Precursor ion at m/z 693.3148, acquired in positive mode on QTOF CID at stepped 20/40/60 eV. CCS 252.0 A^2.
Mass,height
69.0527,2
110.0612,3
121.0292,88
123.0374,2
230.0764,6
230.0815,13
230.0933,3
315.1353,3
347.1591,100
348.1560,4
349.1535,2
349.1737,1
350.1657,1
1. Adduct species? [2M+H]+
2. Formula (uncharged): C18H22N2O5
3. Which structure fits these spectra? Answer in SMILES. CN(CCC(=O)OC)C(=O)c1ccc(OCc2c(C)noc2C)cc1
4. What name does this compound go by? methyl 3-(1-{4-[(3,5-dimethyl-1,2-oxazol-4-yl)methoxy]phenyl}-N-methylformamido)propanoate
